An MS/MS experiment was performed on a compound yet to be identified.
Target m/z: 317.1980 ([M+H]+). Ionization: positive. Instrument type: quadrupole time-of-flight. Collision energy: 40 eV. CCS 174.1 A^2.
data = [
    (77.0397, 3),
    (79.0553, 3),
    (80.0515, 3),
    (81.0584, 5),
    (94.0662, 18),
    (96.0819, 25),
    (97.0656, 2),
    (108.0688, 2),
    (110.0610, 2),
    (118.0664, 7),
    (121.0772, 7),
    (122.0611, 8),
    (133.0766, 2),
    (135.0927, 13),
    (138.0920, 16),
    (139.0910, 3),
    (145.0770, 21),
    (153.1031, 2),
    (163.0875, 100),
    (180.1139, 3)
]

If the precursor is [M+H]+, then M = 317.1980 - 1.0073 = 316.1907 Da.
Formula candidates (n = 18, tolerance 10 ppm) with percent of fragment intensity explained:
C14H25FN4O3 -1.1 ppm, 46%
C8H26FN8O2P +2.2 ppm, 56%
C17H24N4O2 +2.5 ppm, 98%
C12H25ClN8 +5.2 ppm, 76%
C10H21FN10O +7.4 ppm, 90%
Formula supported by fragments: C17H24N4O2, +2.5 ppm, RDBE 8.
The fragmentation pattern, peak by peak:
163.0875 C9H11N2O+, loss of C8H14N2O
145.0770 C9H9N2+, loss of C8H16N2O2
138.0920 C8H12NO+, loss of C9H13N3O
135.0927 C8H11N2+, loss of C9H14N2O2
122.0611 C7H8NO+, loss of C10H17N3O
96.0819 C6H10N+, loss of C11H15N3O2
94.0662 C6H8N+, loss of C11H17N3O2
What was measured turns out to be c1nc(C)nc(C(C)C)c1C(=O)NC(C)Cc1c(C)noc1C, i.e. C17H24N4O2.
